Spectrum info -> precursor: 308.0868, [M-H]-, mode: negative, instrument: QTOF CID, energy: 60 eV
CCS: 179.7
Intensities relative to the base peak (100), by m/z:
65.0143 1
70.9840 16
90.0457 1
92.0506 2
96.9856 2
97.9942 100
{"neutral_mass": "309.0936", "formula": "C17H15N3OS", "precursor_ion": "C17H14N3OS-", "fragments": "97.9942 C3H2N2S-", "groups": "amide; thioether; benzene ring; imidazole", "smiles": "O=C(Nc1ccccc1)c1ccc(CSc2ncc[nH]2)cc1", "name": "4-[(1H-imidazol-2-ylsulfanyl)methyl]-N-phenylbenzamide"}
